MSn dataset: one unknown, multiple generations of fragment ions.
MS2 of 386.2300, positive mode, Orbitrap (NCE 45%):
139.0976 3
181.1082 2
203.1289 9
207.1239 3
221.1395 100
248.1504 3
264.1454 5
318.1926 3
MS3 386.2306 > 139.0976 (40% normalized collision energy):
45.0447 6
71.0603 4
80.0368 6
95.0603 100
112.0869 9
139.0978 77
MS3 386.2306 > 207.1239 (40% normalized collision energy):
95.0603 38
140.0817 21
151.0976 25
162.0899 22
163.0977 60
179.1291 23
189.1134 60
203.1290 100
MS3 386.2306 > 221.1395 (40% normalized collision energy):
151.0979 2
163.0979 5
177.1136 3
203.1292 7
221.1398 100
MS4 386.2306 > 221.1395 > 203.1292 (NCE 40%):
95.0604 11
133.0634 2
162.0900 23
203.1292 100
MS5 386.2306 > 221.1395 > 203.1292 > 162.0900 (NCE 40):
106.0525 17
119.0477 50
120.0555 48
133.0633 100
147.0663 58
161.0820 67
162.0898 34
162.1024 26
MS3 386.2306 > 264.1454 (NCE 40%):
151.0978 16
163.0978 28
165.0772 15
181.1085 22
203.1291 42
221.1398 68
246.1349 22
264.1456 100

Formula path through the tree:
C19H28N7O2+ -(C13H17N3O2)-> C6H11N4+
C19H28N7O2+ -(C9H13N3O)-> C10H15N4O+
C19H28N7O2+ -(C8H11N3O)-> C11H17N4O+ -(H2O)-> C11H15N4+ -(C3H5)-> C8H10N4+
C19H28N7O2+ -(C7H10N2)-> C12H18N5O2+
Selected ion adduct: [M+H]+. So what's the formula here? C19H27N7O2. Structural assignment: CN(C)c1cc(N2CC(O)CC2CNC(=O)C2CC(n3ccnc3)C2)ncn1.
